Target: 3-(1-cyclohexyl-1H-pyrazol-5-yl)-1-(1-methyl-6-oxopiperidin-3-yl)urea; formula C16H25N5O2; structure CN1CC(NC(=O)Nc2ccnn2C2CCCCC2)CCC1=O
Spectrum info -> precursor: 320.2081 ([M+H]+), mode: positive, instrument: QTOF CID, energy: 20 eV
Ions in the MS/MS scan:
strong [> 30 %]	129.103 [C6H13N2O+] 192.114 [C10H14N3O+]
medium [5–30 %]	84.056 [C3H6N3+] 110.035 [C4H4N3O+] 112.076 [C6H10NO+] 155.082 [C7H11N2O2+] 238.130 [C10H16N5O2+] 320.208 [C16H26N5O2+]
weak [≤ 5 %]	166.135 [C9H16N3+] 207.088 [C9H11N4O2+]
